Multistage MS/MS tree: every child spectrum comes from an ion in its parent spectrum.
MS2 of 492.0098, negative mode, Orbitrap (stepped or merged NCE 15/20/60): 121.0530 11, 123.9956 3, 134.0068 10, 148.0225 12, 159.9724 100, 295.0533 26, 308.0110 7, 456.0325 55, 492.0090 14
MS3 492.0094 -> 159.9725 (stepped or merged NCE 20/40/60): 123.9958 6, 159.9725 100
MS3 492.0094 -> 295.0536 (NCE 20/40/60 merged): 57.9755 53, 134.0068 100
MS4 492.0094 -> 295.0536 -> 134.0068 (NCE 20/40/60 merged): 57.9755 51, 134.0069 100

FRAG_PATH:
C22H17Cl3N3O2S- -(C16H13ClN2O2S)-> C6H4Cl2N-
State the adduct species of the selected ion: [M+Cl]-
Composition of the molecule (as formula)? C22H17Cl2N3O2S
Annotated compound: diflapolin
Molecular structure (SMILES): Cc1cc(OCc2nc3ccccc3s2)ccc1NC(=O)Nc1ccc(Cl)c(Cl)c1
